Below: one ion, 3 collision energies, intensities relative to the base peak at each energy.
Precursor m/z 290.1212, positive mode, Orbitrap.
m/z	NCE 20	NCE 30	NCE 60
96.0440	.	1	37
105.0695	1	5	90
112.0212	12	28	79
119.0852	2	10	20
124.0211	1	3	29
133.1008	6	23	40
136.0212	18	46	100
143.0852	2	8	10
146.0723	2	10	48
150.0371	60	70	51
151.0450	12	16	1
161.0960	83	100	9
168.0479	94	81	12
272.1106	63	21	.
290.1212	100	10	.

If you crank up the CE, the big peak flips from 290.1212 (C16H20NO2S+) to 136.0212 (C7H6NS+).
{"adduct": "[M+H]+", "fragments": "272.1106 C16H18NOS+, 168.0479 C8H10NOS+, 161.0960 C11H13O+, 151.0450 C8H9NS+, 150.0371 C8H8NS+, 146.0723 C10H10O+, 143.0852 C11H11+, 136.0212 C7H6NS+", "formula": "C16H19NO2S", "smiles": "Cc1cccc(C)c1OCC(O)CSc1ccccn1"}
